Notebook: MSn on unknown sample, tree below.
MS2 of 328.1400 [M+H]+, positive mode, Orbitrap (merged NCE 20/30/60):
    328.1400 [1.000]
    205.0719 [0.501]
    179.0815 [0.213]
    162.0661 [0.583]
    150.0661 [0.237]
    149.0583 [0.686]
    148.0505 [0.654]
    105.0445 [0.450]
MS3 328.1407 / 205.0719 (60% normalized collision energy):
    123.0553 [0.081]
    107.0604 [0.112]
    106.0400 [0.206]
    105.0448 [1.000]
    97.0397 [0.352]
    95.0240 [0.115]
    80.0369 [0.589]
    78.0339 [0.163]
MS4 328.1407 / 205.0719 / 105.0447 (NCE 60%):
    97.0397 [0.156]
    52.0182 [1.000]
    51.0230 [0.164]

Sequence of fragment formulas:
C16H18N5O3+, minus C7H9NO gives C9H9N4O2+, minus C3H4N2O2 gives C6H5N2+
formula	C16H17N5O3
smiles	CC1(c2cnccn2)NC(=O)N(Cc2noc3c2CCCC3)C1=O
